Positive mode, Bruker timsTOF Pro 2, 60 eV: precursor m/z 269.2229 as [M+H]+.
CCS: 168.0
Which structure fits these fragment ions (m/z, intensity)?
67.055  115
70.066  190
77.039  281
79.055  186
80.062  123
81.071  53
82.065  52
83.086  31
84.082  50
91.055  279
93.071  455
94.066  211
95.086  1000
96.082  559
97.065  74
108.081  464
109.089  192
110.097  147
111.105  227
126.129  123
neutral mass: 268.2151
formula: C15H28N2O2
rdbe: 3
smiles: COC1(C)CC(N(C)C(=O)CC2(N)CCC2)C1(C)C
name: 2-(1-aminocyclobutyl)-N-(3-methoxy-2,2,3-trimethylcyclobutyl)-N-methylacetamide
